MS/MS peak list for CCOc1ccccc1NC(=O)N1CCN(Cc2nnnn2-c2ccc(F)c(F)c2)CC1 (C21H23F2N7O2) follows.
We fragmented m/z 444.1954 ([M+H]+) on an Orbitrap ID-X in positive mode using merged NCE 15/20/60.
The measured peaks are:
366.0998  6
364.1036  3
281.1323  64
279.1054  3
262.1550  63
181.0208  7
154.0681  3
136.0391  7
99.0913  100
99.0061  5
97.0756  3
97.0103  13
84.0678  6
70.0647  31
56.0492  23
44.0493  5
